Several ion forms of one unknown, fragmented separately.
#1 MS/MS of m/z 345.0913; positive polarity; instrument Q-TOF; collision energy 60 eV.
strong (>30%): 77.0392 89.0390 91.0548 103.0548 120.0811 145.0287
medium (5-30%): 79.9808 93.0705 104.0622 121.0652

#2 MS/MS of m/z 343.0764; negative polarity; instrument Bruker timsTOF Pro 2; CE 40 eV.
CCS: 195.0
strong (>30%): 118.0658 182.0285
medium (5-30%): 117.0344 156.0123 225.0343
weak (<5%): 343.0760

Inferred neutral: 344.0840 from 345.0913 as [M+H]+; 344.0837 from 343.0764 as [M-H]-
formula	C17H16N2O4S
fragments	from the [M-H]- precursor, 182.0285 C8H8NO2S-, 156.0123 C6H6NO2S-, 118.0658 C8H8N-, 117.0344 C8H5O-
smiles	CC(NC(=O)c1cc2ccccc2o1)c1ccc(S(N)(=O)=O)cc1
